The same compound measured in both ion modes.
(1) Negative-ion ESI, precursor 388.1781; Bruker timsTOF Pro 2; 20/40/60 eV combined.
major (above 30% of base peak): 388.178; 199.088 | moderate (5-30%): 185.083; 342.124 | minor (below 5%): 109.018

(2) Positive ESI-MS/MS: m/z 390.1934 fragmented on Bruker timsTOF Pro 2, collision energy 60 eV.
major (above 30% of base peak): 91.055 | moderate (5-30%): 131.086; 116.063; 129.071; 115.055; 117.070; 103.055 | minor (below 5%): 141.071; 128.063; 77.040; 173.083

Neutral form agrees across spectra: 389.1854 from 388.1781 as [M-H]-, 389.1861 from 390.1934 as [M+H]+.
Q: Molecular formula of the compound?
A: C22H23N5O2
Q: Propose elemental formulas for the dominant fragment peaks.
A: from the [M+H]+ precursor, 131.086 C10H11+, 129.071 C10H9+, 116.063 C9H8+, 115.055 C9H7+, 91.055 C7H7+
Q: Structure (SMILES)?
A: O=C(Cn1cnc(NC(=O)C2(Cc3ccccc3)CC2)n1)NCc1ccccc1
